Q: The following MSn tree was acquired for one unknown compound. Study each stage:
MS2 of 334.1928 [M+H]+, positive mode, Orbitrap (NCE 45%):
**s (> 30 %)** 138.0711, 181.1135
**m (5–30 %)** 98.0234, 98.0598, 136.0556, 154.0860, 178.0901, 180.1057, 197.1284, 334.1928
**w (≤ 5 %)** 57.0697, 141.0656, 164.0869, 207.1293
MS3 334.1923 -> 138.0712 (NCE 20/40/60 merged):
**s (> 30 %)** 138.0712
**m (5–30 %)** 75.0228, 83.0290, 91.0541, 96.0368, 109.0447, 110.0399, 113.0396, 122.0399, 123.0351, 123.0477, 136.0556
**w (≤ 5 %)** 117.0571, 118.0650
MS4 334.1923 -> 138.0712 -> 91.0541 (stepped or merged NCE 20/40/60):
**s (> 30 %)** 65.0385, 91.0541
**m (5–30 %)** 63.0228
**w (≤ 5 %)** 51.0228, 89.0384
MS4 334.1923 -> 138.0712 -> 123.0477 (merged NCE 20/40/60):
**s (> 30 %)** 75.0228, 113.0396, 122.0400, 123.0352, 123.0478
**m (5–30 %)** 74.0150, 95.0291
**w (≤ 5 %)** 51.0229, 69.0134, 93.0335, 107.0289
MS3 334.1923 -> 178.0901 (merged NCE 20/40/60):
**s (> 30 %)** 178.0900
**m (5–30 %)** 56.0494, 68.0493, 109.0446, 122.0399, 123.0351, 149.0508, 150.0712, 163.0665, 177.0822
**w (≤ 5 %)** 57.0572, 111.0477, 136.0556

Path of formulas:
C18H25FN3O2+ -(C10H16N2O2)-> C8H9FN+ -(CH2FN)-> C7H7+
C18H25FN3O2+ -(C10H16N2O2)-> C8H9FN+ -(CH3)-> C7H6FN+
C18H25FN3O2+ -(C8H14NO2)-> C10H11FN2+
Composition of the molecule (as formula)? C18H24FN3O2. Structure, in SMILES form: C1CN(c2ccc(F)cc2)CCN1C1CC(=O)N(CC(C)C)C1=O.
